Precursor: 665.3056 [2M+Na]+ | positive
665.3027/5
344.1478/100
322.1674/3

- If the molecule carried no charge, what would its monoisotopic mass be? 321.1576
- From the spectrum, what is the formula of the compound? C17H23NO5
- Fragmentation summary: 344.1478 C17H23NNaO5+
- What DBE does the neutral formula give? 7
- Instrument: Bruker timsTOF Pro 2
- Collision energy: 20 eV
- Collision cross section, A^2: 253.1
